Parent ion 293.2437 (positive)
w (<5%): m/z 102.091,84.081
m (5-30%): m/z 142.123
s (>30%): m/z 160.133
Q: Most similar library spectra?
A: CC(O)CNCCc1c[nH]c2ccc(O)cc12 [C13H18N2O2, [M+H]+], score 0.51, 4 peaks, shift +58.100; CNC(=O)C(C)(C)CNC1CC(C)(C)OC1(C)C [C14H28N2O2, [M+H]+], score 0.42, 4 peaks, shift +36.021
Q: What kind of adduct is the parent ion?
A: [M+H]+
Q: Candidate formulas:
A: C14H32N2O4 (+0.7 ppm), C15H28N6 (-3.8 ppm), C17H31F3 (-4.7 ppm)
Q: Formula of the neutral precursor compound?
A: C14H32N2O4
Q: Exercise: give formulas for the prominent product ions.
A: 160.133 C8H18NO2+, 142.123 C8H16NO+
Q: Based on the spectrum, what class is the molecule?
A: Organonitrogen compounds / Amines
Q: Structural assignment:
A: CC(O)CN(CCN(CC(C)O)CC(C)O)CC(C)O
Q: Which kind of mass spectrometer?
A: Orbitrap ID-X
Q: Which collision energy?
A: NCE 30%
